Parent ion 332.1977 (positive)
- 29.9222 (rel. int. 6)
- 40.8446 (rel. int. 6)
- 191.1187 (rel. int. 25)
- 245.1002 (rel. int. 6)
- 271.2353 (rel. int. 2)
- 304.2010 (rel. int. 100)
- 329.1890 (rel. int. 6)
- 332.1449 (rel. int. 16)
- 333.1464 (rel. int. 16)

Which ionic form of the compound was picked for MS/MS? [M+H-NH3]+
MolecularFormula: C18H28N4O3
Product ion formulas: 304.2010 C17H26N3O2+, 191.1187 C11H15N2O+
Assigned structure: COCC1(C(N)=O)CCCN1C(=O)c1cc(C)n(C2CCCCC2)n1
MS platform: Bruker timsTOF Pro 2
CE: 20 eV
